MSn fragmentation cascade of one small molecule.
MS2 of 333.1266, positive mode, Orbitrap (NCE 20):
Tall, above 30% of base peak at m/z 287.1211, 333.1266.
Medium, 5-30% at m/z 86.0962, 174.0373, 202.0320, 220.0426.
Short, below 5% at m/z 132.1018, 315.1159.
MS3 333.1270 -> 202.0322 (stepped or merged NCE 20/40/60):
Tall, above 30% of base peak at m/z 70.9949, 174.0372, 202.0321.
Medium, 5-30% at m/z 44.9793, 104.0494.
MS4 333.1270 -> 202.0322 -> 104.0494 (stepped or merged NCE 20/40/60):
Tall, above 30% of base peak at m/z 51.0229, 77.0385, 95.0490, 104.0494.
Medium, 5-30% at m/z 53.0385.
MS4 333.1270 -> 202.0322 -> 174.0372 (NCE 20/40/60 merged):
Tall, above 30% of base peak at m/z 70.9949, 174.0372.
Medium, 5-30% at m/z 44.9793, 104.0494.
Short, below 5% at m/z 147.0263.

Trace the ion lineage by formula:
C17H21N2O3S+ -(C6H13NO2)-> C11H8NOS+ -(C4H2OS)-> C7H6N+
C17H21N2O3S+ -(C6H13NO2)-> C11H8NOS+ -(CO)-> C10H8NS+
Question: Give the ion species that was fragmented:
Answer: [M+H]+
Question: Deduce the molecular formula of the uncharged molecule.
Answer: C17H20N2O3S
Question: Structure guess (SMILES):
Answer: CC(C)CC(NC(=O)Cc1csc(-c2ccccc2)n1)C(=O)O
